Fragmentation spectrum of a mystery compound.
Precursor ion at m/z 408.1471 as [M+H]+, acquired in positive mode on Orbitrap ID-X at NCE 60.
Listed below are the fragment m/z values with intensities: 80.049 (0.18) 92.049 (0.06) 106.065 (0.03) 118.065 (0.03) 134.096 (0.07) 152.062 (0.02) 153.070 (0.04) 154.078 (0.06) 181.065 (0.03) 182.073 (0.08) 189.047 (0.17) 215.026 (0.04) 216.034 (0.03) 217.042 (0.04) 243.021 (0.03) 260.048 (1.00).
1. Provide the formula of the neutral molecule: C23H22ClN3O2
2. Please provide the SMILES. NC(=O)c1ccc(Oc2ccc(CN3CCCC3c3cccnc3)cc2)c(Cl)c1
